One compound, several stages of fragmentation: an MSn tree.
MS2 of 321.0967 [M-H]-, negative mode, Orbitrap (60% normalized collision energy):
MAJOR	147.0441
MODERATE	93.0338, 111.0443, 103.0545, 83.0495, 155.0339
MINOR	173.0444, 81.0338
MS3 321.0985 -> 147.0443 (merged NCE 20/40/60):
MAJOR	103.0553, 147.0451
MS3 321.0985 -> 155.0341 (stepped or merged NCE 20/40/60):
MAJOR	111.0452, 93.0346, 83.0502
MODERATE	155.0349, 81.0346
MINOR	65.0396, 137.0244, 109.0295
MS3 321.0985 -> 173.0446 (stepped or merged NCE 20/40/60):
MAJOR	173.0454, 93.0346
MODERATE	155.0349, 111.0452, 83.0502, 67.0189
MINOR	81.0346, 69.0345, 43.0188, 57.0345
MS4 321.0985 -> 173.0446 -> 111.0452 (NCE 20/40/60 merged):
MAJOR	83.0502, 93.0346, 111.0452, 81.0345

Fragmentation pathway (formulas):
C16H17O7- -(C7H10O5)-> C9H7O2-
C16H17O7- -(C9H10O3)-> C7H7O4-
C16H17O7- -(C9H8O2)-> C7H9O5- -(CH2O3)-> C6H7O2-
formula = C16H18O7
name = 5-O-Cinnamoylquinic acid
smiles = O=C(C=Cc1ccccc1)OC1CC(O)(C(=O)O)CC(O)C1O
